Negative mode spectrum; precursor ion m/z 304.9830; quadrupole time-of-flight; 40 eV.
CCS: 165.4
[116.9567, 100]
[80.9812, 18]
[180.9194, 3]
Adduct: [M-H]-. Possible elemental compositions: C10H11ClN2O3S2 (+1.0 ppm), C15H5ClF2O3 (+2.4 ppm), C18H4ClFO2 (+6.2 ppm); 79 CHNOPSFCl formulas within 10 ppm. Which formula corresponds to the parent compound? C10H11ClN2O3S2. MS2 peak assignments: 180.9194 C4H2ClO2S2-, 116.9567 C4H2ClS-, 80.9812 C4HS-. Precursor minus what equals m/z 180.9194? C6H8N2O. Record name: 5-chloro-N-[5-(propan-2-yl)-1,2-oxazol-3-yl]thiophene-2-sulfonamide. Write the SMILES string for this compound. CC(C)c1cc(NS(=O)(=O)c2ccc(Cl)s2)no1.
